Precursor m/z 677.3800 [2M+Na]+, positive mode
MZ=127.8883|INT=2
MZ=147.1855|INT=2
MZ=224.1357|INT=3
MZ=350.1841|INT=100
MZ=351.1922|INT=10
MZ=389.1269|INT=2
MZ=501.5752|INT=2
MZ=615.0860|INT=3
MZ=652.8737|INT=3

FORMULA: C19H25N3O2
INSTRUMENT: Bruker timsTOF Pro 2
COLLISION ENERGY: 60 eV
CCS: 260.1
